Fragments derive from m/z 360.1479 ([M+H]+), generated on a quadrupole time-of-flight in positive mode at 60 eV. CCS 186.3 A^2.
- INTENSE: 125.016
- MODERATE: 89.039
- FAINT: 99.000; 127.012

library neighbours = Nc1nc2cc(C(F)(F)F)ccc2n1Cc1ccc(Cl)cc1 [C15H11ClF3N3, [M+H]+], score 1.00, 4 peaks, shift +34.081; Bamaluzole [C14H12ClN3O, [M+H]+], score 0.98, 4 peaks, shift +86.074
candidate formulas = C19H22ClN3O2 (+1.6 ppm), C17H21N5O2S (-2.7 ppm), C16H26Cl2F3N (+3.3 ppm), C17H18FN5O3 (+3.5 ppm), C13H29NO6S2 (-8.4 ppm); 69 CHNOPSFCl formulas within 10 ppm
formula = C19H22ClN3O2
fragments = 125.016 C7H6Cl+; 89.039 C7H5+
smiles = CC1CN(C(=O)c2ccc(=O)n(Cc3ccccc3Cl)c2)CC(C)N1
name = 1-[(2-chlorophenyl)methyl]-5-(3,5-dimethylpiperazine-1-carbonyl)-1,2-dihydropyridin-2-one
